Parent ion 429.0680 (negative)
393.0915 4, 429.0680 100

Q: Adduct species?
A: [M-H]-
Q: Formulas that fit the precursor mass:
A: C27H11FN2O3 (-0.2 ppm), C21H19ClN2O4S (-0.3 ppm), C14H24ClF4O4PS (-1.1 ppm), C11H16F6N4O5S (+1.7 ppm); 160 CHNOPSFCl formulas within 5 ppm
Q: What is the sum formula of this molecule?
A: C21H19ClN2O4S
Q: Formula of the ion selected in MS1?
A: C21H18ClN2O4S-
Q: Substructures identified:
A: amide, methoxy, aniline nitrogen, sulfonamide, benzene ring, aryl chloride
Q: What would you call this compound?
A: 4-chloro-N-(4-methoxyphenyl)-3-(3-toluidinosulfonyl)benzamide
Q: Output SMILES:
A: O=C(Nc1ccc(OC)cc1)c1ccc(Cl)c(S(=O)(=O)Nc2cccc(C)c2)c1
Q: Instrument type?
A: Orbitrap ID-X
Q: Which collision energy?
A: NCE 20
